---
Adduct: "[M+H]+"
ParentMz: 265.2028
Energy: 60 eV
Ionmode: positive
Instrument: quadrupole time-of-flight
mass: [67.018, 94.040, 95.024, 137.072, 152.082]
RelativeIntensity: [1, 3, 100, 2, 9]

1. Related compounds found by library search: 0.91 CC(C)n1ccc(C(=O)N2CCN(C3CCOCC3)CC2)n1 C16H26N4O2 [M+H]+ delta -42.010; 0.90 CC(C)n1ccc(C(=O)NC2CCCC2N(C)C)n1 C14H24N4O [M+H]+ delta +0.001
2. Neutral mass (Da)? 264.1950
3. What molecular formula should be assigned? C14H24N4O
4. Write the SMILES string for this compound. CC(C)n1ccc(C(=O)N2CCN(C)C(C)(C)C2)n1
